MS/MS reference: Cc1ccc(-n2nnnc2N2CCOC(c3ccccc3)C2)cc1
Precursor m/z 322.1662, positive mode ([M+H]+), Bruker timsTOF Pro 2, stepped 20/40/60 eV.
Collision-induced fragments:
77.039 ... 11 [C6H5+], 91.055 ... 18 [C7H7+], 106.066 ... 12 [C7H8N+], 118.053 ... 10, 131.061 ... 30, 132.069 ... 22, 133.074 ... 30, 146.072 ... 52, 147.080 ... 51 [C10H11O+], 172.087 ... 9, 174.103 ... 100, 221.108 ... 16, 222.115 ... 26, 233.106 ... 19, 248.119 ... 10, 249.126 ... 20, 250.133 ... 11, 294.161 ... 69, 322.167 ... 14 [C18H20N5O+]
CCS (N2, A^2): 267.6
